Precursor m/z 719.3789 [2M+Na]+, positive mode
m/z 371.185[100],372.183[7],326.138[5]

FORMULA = C21H24N4O
PRECURSOR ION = C42H48N8NaO2+
FRAGMENTS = 371.185 C21H24N4NaO+
INSTRUMENT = Bruker timsTOF Pro 2
COLLISION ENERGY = 40 eV
CCS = 277.3
